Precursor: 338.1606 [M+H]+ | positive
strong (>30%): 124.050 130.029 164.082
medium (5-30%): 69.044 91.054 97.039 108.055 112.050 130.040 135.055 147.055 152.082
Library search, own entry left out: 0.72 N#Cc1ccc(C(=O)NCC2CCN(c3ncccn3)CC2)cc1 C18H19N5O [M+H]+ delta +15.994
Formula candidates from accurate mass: C15H23ClF3N3 (+0.2 ppm), C10H23N7O4S (+0.3 ppm), C18H19N5O2 (-1.6 ppm), C11H24F4N3O2P (-2.7 ppm); 19 CHNOPSFCl formulas within 5 ppm
Determine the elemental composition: C18H19N5O2
Identify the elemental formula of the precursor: C18H20N5O2+
Which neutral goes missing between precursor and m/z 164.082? C10H10N2O
What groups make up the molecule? amide, nitrile, benzene ring, pyrrolidine
What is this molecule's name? 4-CYANO-N-[1-(3-ETHOXYPYRAZIN-2-YL)PYRROLIDIN-3-YL]BENZAMIDE
Canonical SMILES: CCOc1nccnc1N1CCC(NC(=O)c2ccc(C#N)cc2)C1
Which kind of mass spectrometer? Orbitrap ID-X
Energy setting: 60% (normalized)
